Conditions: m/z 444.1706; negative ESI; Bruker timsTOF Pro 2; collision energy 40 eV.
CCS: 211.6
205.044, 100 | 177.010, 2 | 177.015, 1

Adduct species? [M+HCOO]-. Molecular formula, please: C20H25N5O2S. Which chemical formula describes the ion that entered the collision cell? C21H26N5O4S-. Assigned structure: Cc1nn(C)cc1C(C)NC(=O)CCn1cnc2sc3c(c2c1=O)CCCC3.
